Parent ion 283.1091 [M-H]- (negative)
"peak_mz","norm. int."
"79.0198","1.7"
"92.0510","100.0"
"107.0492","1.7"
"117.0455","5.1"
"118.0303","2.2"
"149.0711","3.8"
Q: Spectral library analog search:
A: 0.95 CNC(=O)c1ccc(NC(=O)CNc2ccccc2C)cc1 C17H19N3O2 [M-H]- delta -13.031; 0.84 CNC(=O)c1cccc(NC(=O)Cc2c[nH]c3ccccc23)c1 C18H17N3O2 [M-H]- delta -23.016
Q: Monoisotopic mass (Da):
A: 284.1161
Q: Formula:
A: C16H16N2O3
Q: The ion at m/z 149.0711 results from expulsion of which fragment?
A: C8H6O2
Q: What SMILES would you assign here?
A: C1CC1c1occc1C(=O)Nc1ccc(C(=O)NC)cc1
Q: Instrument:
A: Bruker timsTOF Pro 2
Q: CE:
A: 60 eV
Q: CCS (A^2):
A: 174.6
